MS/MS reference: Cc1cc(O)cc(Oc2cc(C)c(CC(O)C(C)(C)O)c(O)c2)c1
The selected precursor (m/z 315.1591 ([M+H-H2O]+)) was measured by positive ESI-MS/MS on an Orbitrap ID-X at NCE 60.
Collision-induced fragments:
• 55.0177 = 100.0 "C3H3O+"
• 67.0540 = 41.8 "C5H7+"
• 79.0539 = 15.6 "C6H7+"
• 87.0437 = 78.7 "C4H7O2+"
• 115.0387 = 56.5
• 121.0646 = 59.4 "C8H9O+"
• 159.0805 = 15.2 "C11H11O+"
• 161.0594 = 22.3 "C10H9O2+"
• 182.0727 = 33.4 "C13H10O+"
• 197.0966 = 17.0 "C14H13O+"
• 213.0550 = 19.1 "C13H9O3+"
• 225.0920 = 14.7 "C15H13O2+"
• 227.0705 = 35.0 "C14H11O3+"
• 241.0861 = 18.9 "C15H13O3+"
